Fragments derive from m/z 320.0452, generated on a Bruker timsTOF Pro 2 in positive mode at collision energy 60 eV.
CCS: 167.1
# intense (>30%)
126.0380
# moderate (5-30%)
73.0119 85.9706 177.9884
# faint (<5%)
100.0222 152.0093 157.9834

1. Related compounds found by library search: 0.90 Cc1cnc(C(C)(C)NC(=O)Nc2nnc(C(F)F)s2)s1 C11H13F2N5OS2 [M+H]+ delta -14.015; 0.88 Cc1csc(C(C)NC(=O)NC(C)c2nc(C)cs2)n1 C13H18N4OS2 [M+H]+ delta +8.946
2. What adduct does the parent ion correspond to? [M+H]+
3. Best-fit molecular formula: C10H11F2N5OS2
4. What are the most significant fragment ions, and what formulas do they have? 177.9884 C4H2F2N3OS+
5. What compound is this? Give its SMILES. FC(F)c1nnc(NC(=O)NC(C)c2nc(C)cs2)s1
